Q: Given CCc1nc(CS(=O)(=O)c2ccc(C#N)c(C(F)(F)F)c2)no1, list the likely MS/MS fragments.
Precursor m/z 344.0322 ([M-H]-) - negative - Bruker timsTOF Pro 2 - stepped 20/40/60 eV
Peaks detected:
Peak m/z	Intensity %	ion
280.069	100
224.043	70
170.021	38
233.984	37	C8H3F3NO2S-
224.050	29
170.027	10
223.039	9
186.022	9
204.035	8
150.013	7
186.018	7	C8H6F2NS-
184.031	7
CCS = 168.2
